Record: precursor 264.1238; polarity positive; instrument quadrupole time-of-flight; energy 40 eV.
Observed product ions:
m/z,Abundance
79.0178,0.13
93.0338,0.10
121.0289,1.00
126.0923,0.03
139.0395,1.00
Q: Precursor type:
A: [M+H]+
Q: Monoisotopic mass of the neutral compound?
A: 263.1158
Q: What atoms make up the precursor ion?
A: C14H18NO4+
Q: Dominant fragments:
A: 139.0395 C7H7O3+; 121.0289 C7H5O2+; 93.0338 C6H5O+; 79.0178 C5H3O+
Q: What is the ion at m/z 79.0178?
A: C5H3O+
Q: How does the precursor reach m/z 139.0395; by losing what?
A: C7H11NO
Q: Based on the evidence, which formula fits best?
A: C14H17NO4
Q: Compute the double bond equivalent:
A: 7
Q: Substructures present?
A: carboxylic acid; amide; furan
Q: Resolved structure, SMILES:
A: Cc1oc(CN(C)C(=O)C2CC=CC2)cc1C(=O)O
